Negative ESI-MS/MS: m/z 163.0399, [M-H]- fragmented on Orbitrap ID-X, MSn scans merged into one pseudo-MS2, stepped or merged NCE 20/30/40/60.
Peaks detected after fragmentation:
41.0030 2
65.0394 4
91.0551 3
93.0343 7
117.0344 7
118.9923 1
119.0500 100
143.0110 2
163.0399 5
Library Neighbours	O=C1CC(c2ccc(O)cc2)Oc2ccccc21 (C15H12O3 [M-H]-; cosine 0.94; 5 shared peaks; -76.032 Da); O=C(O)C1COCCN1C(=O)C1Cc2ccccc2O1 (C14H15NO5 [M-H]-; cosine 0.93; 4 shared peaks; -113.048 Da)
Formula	C9H8O3
Fragments	119.0500 C8H7O-; 117.0344 C8H5O-; 93.0343 C6H5O-
Groups	carboxylic acid; benzene ring
Smiles	C1c2ccccc2OC1C(=O)O
